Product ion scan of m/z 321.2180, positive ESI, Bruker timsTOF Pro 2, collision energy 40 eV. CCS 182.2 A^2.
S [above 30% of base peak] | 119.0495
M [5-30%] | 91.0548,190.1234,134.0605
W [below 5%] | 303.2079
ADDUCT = [M+H]+
FORMULA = C18H28N2O3
SMILES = COC1CC(CO)N(Cc2cccc(C(=O)NCC(C)C)c2)C1
